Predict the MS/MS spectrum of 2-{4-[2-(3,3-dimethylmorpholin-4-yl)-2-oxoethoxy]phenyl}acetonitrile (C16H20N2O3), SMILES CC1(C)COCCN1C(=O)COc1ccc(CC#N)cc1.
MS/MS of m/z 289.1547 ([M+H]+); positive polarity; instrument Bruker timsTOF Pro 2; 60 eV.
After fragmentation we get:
78.047 (7, C6H6+), 85.053 (49, C4H7NO+), 89.040 (73, C7H5+), 90.034 (3), 91.055 (25, C7H7+), 106.042 (4, C7H6O+), 107.049 (2, C7H7O+), 116.050 (100, C8H6N+), 118.066 (3, C8H8N+), 119.051 (3, C8H7O+), 131.050 (3, C9H7O+), 144.056 (5), 146.061 (8, C9H8NO+)
CCS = 177.7
